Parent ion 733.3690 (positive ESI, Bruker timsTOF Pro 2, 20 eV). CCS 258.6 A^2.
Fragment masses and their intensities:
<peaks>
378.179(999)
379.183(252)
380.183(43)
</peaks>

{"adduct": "[2M+Na]+", "neutral_mass": "355.1896", "formula": "C20H25N3O3", "fragments": "378.179 C20H25N3NaO3+"}
